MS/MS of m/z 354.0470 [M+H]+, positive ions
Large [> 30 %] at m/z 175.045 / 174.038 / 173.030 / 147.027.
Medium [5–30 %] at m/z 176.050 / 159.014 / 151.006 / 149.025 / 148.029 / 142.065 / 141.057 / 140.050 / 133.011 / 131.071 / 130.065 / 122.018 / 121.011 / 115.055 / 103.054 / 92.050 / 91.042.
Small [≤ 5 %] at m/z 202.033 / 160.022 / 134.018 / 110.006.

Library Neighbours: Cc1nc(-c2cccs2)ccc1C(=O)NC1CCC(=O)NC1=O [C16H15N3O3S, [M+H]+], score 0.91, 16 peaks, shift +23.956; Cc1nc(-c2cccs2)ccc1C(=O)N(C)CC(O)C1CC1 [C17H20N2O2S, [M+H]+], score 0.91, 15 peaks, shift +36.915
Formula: C18H12ClN3OS
Fragments: 175.045 C10H9NS+; 174.038 C10H8NS+; 173.030 C10H7NS+; 151.006 C7H4ClN2+; 92.050 C6H6N+
Smiles: Cc1nc(-c2cccs2)ccc1C(=O)Nc1ccc(Cl)c(C#N)c1
Instrument: Bruker timsTOF Pro 2
Collision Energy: 60 eV
Ccs: 189.7
